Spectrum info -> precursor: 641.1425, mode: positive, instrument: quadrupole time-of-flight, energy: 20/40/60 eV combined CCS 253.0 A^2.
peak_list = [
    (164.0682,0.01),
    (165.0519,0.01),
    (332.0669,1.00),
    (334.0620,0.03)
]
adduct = [2M+Na]+
neutral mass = 309.0768
formula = C15H16ClNO4
groups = carboxylic acid; amide; benzene ring; aryl chloride
smiles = C1C2CCC(O2)C1C(=O)NC(C(=O)O)c1ccc(Cl)cc1
